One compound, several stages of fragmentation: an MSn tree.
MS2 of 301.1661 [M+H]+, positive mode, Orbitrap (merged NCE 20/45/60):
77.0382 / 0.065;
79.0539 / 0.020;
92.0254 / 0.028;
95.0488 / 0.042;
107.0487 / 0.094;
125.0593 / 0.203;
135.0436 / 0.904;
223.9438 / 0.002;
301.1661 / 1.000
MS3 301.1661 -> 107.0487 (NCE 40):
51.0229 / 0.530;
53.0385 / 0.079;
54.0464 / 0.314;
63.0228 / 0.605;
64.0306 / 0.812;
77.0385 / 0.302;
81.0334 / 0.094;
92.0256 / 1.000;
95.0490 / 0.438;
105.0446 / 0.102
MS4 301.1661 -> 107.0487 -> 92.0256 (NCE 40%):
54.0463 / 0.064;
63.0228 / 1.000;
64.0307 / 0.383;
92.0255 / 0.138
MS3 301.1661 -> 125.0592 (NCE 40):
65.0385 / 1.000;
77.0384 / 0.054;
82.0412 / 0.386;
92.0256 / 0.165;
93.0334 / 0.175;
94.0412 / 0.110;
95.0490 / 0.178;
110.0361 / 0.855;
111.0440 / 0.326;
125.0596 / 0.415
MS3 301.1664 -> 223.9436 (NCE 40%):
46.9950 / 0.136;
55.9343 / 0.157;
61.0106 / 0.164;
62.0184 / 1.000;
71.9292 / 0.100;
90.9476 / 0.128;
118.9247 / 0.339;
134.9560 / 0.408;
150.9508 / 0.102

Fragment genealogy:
C16H21N4O2+ -(C9H14N4O)-> C7H7O+ -(CH3)-> C6H4O+
formula	C16H20N4O2
smiles	CC(C)c1nnc2n1CCN(C(=O)c1cccc(OC)c1)C2
name	7-(3-METHOXYBENZOYL)-3-(PROPAN-2-YL)-5H,6H,7H,8H-[1,2,4]TRIAZOLO[4,3-A]PYRAZINE
